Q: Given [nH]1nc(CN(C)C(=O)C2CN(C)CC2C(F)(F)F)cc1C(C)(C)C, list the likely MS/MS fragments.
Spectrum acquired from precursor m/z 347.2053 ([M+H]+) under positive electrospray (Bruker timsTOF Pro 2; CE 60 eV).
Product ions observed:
- big peaks (> 30 %): 122.0843 [C7H10N2+], 137.1078 [C8H13N2+], 152.0689 [C6H9F3N+]
- mid-size peaks (5–30 %): 89.0199 [C4H3F2+], 107.0607 [C6H7N2+], 109.0264 [C4H4F3+], 112.0564, 121.0765 [C7H9N2+], 137.0212 [C5H4F3O+], 150.0530 [C6H7F3N+]
- small peaks (≤ 5 %): 77.0387, 130.0465 [C6H6F2N+]
Collision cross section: 182.3
